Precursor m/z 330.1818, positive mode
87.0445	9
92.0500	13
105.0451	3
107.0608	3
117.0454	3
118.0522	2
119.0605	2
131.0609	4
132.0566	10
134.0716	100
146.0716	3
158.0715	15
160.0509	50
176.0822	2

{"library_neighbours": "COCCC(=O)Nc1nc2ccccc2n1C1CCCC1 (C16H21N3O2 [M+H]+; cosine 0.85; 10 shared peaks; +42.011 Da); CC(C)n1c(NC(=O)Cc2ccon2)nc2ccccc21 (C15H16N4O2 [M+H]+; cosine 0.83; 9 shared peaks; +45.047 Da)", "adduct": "[M+H]+", "formula": "C18H23N3O3", "fragments": "160.0509 C8H6N3O+; 158.0715 C9H8N3+; 134.0716 C7H8N3+; 132.0566 C7H6N3+; 131.0609 C8H7N2+; 117.0454 C7H5N2+; 87.0445 C4H7O2+", "groups": "amide, benzene ring, imidazole", "smiles": "O=C(Nc1nc2ccccc2n1C1CCCCC1)C1COCCO1", "instrument": "Bruker timsTOF Pro 2", "collision_energy": "60 eV", "ccs": "179.1"}
